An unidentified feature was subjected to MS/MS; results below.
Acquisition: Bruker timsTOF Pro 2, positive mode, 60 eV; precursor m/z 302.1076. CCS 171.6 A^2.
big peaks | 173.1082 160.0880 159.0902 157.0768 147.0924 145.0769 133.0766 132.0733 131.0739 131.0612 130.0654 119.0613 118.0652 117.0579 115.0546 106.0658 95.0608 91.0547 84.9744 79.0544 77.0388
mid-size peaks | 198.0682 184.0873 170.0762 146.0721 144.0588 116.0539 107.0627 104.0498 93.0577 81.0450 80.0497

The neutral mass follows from [M+H]+ as 302.1076 - 1.0073 = 301.1003 Da.
How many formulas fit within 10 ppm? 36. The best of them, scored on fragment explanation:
C11H16FN5O2S -1.8 ppm, 99%
C14H15N5OS +2.0 ppm, 100%
C12H20N3O2PS -3.5 ppm, 99%
C13H20ClN3OS -4.1 ppm, 96%
C11H19N5OS2 -9.2 ppm, 95%
Tie-break: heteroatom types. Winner C14H15N5OS (+2.0 ppm, RDBE 10); runner-up C11H16FN5O2S needs more element kinds.
Subformula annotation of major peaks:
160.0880 C9H10N3+, loss of C5H6N2OS
147.0924 C9H11N2+, loss of C5H5N3OS
145.0769 C9H9N2+, loss of C5H7N3OS
131.0612 C8H7N2+, loss of C6H9N3OS
130.0654 C9H8N+, loss of C5H8N4OS
117.0579 C8H7N+, loss of C6H9N4OS
91.0547 C7H7+, loss of C7H9N5OS
Note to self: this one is C1CC2C=C(c3ccnn3C)CC1N2C(=O)c1csnn1, C14H15N5OS.
